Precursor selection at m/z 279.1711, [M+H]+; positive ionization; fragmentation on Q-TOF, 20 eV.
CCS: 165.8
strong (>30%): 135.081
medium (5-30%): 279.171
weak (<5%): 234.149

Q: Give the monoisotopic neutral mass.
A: 278.1630
Q: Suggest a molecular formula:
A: C15H22N2O3
Q: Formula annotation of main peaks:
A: 135.081 C9H11O+
Q: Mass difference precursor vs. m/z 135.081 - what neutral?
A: C6H12N2O2
Q: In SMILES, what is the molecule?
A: COc1cc(CN2CCOC(C)C2C(N)=O)ccc1C
